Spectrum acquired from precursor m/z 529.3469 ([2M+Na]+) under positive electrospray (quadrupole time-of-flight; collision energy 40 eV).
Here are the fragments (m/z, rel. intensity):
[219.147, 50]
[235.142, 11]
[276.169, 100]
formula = C13H23N3O2
smiles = CCCCN(CCCC)C(=O)Cc1nonc1C
